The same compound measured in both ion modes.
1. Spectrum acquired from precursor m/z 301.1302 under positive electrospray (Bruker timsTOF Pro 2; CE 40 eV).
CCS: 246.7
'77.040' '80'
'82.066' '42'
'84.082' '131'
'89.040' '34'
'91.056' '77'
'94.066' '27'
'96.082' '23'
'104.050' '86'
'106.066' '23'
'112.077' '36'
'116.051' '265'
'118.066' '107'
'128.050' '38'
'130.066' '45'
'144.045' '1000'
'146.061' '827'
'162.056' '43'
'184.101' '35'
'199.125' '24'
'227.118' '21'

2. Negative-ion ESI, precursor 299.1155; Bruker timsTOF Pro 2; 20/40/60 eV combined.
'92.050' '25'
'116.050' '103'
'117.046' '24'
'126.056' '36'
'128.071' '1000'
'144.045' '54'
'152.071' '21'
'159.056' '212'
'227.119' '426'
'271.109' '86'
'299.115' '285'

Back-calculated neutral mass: 300.1229 from 301.1302 as [M+H]+, 300.1228 from 299.1155 as [M-H]-.
1. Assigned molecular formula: C15H16N4O3
2. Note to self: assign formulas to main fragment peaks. from the [M-H]- precursor, 128.071 C6H10NO2-; 126.056 C6H8NO2-
3. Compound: 3-methyl-1-(1-phenyl-1H-1,2,3-triazole-4-carbonyl)pyrrolidine-3-carboxylic acid
4. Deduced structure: CC1(C(=O)O)CCN(C(=O)c2cn(-c3ccccc3)nn2)C1
